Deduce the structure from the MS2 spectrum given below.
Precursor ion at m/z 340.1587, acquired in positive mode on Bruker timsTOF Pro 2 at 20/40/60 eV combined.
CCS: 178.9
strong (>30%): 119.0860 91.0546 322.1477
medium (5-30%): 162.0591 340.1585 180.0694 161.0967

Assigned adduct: [M+H]+. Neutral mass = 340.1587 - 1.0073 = 339.1514 Da.
A 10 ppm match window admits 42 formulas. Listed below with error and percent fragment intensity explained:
C15H19F2N5O2 +2.2 ppm, 100%
C17H25NO4S +2.9 ppm, 100%
C18H18FN5O +5.6 ppm, 100%
Fragment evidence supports C17H25NO4S and C15H19F2N5O2 equally; accepted formula C17H25NO4S at +2.9 ppm with RDBE 6.
Taking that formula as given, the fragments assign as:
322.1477 C17H24NO3S+, loss of water (H2O)
180.0694 C6H14NO3S+, loss of C11H12O
162.0591 C6H12NO2S+, loss of C11H14O2
161.0967 C11H13O+, loss of C6H13NO3S
119.0860 C9H11+, loss of C8H15NO4S
Fragment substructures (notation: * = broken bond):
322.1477 *C1(CNC(=O)CC(C)(C)c2ccccc2)CCS(=O)(=O)CC1
180.0694 *NCC1(O)CCS(=O)(=O)CC1
162.0591 *NCC1(*)CCS(=O)(=O)CC1
161.0967 *C(=O)CC(C)(C)c1ccccc1
Output: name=N-[(4-hydroxy-1,1-dioxo-1lambda6-thian-4-yl)methyl]-3-methyl-3-phenylbutanamide; formula=C17H25NO4S; smiles=CC(C)(CC(=O)NCC1(O)CCS(=O)(=O)CC1)c1ccccc1
